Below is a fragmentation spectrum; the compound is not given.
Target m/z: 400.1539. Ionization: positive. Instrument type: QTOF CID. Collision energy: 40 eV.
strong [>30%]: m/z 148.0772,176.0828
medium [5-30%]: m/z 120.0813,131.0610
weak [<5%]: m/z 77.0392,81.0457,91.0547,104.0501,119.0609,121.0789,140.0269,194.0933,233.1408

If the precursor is [M+H]+, then M = 400.1539 - 1.0073 = 399.1466 Da.
Note: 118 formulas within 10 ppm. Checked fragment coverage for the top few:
C15H19F2N7O4 -0.1 ppm, 100%
C17H25N3O6S +0.5 ppm, 100%
C20H22ClN5O2 +1.1 ppm, 100%
C15H23Cl2N9 +3.2 ppm, 100%
Fragment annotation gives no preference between C20H22ClN5O2 and C15H23Cl2N9; C20H22ClN5O2 is the formula (+1.1 ppm, RDBE 12).
Going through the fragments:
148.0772 C9H10NO+, loss of C11H13ClN4O
131.0610 C8H7N2+, loss of C12H16ClN3O2
120.0813 C8H10N+, loss of C12H13ClN4O2
Here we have N-[1-(2-chlorophenyl)-2-oxopyrrolidin-3-yl]-N-methyl-6-(pyrrolidin-1-yl)pyridazine-3-carboxamide, C20H22ClN5O2, whose SMILES is CN(C(=O)c1ccc(N2CCCC2)nn1)C1CCN(c2ccccc2Cl)C1=O.
